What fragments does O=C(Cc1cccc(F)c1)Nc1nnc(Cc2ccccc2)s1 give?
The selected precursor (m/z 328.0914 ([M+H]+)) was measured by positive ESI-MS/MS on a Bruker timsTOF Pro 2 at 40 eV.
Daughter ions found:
192.0595 100
114.0124 46
109.0451 18
91.0546 12
75.0018 4
175.0333 3
150.0375 2
